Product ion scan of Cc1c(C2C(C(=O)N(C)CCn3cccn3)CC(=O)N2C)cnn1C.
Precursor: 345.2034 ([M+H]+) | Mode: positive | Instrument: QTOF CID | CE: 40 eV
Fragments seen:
# > 30 %
112.0762 [C6H10NO+], 124.0398 [C6H6NO2+], 133.0764 [C8H9N2+], 135.0922 [C8H11N2+], 138.1027 [C7H12N3+], 161.0717 [C9H9N2O+], 181.0979 [C9H13N2O2+], 192.1141 [C10H14N3O+]
# 5–30 %
149.0714 [C8H9N2O+], 153.1030 [C8H13N2O+], 220.1085 [C11H14N3O2+]
